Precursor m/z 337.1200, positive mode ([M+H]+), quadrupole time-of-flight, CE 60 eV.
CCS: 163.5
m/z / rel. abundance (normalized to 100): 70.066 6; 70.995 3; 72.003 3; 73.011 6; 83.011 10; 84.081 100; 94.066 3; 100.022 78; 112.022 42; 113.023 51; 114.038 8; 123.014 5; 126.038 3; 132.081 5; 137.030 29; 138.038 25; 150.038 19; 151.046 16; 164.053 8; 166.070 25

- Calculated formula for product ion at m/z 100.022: C4H6NS+
- Anyone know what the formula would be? C14H19F3N2O2S
- Resolved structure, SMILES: Cc1csc(C2CCCCN2C(=O)CCOCC(F)(F)F)n1
